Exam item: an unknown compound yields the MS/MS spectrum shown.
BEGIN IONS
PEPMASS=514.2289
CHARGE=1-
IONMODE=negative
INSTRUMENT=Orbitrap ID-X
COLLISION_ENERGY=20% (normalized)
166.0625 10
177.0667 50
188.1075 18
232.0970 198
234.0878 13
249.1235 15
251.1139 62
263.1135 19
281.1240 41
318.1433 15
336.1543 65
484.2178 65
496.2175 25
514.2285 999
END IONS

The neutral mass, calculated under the [M-H]- assumption, is 514.2289 + 1.0073 = 515.2362 Da.
5 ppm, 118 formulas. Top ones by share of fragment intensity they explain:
C22H38F4N3O2PS +0.6 ppm, 100%
C21H35ClFN9OS +0.8 ppm, 100%
C26H34FN5O3S -0.9 ppm, 100%
C19H34N9O6P -1.5 ppm, 100%
C25H33N5O7 -3.5 ppm, 100%
Equal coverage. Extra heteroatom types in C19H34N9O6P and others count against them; C25H33N5O7 stands (-3.5 ppm, RDBE 12).
My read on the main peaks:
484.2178 C24H30N5O6-, loss of formaldehyde (CH2O)
281.1240 C12H17N4O4-, loss of C13H15NO3
232.0970 C13H14NO3-, loss of C12H18N4O4
177.0667 C9H9N2O2-, loss of C16H23N3O5
Rough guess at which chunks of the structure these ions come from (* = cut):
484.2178 *C(NC(=O)C(CC)NC(=O)c1ccc[nH]1)C(=O)NC(CC(=O)NC(CC)C(=O)O)c1ccccc1
281.1240 *NC(=O)C(CO)NC(=O)C(CC)NC(=O)c1ccc[nH]1
232.0970 *C(CC(=O)NC(CC)C(=O)O)c1ccccc1
177.0667 *C(=O)C(CC)NC(=O)c1ccc[nH]1
Based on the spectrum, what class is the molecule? Organic acids and derivatives > Peptidomimetics > Hybrid peptides
Best-known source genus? Aster
Hit: Asterinin D, C25H33N5O7, C(=O)(NC(CC)C(=O)NC(CO)C(=O)NC(CC(=O)NC(CC)C(=O)O)c1ccccc1)c1ccc[nH]1
